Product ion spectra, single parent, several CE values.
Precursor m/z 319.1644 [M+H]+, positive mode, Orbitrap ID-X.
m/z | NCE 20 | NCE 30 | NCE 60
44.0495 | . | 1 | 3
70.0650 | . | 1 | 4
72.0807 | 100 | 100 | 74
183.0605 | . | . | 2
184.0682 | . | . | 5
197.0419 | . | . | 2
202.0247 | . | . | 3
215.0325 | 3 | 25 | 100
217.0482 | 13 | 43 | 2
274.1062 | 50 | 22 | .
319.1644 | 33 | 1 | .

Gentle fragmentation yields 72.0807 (C4H10N+) as the main ion, while stronger fragmentation makes 215.0325 (C13H8FS+) the main ion.
Annotated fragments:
274.1062 C16H17FNS+, 217.0482 C13H10FS+, 215.0325 C13H8FS+, 72.0807 C4H10N+
Composition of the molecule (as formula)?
C18H23FN2S
Suggested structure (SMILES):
CN(C)CCN(C)Cc1ccccc1Sc1ccccc1F
